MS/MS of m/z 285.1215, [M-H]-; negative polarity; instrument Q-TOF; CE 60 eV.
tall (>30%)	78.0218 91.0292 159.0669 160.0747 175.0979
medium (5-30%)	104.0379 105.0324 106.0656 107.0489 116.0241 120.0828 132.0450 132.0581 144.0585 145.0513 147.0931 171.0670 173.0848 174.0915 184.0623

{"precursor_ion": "C12H13N8O-", "formula": "C12H14N8O", "rdbe": "10", "smiles": "C(C(=O)Nc1ccc2nnc(C(C)C)n2c1)n1cnnn1"}
